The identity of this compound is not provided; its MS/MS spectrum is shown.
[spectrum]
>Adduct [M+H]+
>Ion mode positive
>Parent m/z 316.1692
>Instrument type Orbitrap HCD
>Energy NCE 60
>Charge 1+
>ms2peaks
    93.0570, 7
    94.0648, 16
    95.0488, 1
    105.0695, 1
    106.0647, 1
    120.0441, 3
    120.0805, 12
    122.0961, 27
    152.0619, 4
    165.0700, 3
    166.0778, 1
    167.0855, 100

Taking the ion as [M+H]+, the neutral mass is 316.1692 - 1.0073 = 315.1619 Da.
Formula: C22H21NO, -1.2 ppm, RDBE 13 (one of 16 candidates at 5 ppm).
Identify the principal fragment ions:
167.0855 C13H11+, loss of C9H11NO
122.0961 C8H12N+, loss of C14H10O
120.0805 C8H10N+, loss of C14H12O
94.0648 C6H8N+, loss of C16H14O
93.0570 C6H7N+, loss of C16H15O
Note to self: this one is CCN(C(=O)Cc1ccc(-c2ccccc2)cc1)c1ccccc1, C22H21NO.
